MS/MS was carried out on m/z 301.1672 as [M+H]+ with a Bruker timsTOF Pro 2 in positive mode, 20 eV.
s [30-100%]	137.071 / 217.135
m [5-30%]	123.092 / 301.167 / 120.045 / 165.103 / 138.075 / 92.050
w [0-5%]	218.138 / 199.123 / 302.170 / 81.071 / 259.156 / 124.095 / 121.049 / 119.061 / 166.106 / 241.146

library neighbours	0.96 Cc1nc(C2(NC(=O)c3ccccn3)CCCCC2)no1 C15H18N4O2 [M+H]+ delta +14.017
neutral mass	300.1586
formula	C16H20N4O2
smiles	Cc1cccc(C(=O)NC2(c3noc(C)n3)CCCCC2)n1
name	6-methyl-N-[1-(5-methyl-1,2,4-oxadiazol-3-yl)cyclohexyl]pyridine-2-carboxamide
